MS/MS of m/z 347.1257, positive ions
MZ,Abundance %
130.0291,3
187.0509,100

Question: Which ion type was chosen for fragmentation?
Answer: [M+H]+
Question: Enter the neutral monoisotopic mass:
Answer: 346.1178
Question: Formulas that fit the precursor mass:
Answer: C18H14N6O2 (+1.7 ppm), C12H24FO8P (-2.5 ppm), C17H21F3O2S (-8.7 ppm); 89 CHNOPSFCl formulas within 10 ppm
Question: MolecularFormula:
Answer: C18H14N6O2
Question: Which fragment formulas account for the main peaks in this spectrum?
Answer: 187.0509 C10H7N2O2+, 130.0291 C8H4NO+
Question: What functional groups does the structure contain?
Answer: amide, benzene ring
Question: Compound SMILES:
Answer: Cc1noc(-c2ccccc2C(=O)Nc2cccc(-c3nnc[nH]3)c2)n1
Question: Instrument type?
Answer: Bruker timsTOF Pro 2
Question: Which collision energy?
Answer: 20 eV
Question: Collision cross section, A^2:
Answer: 179.9
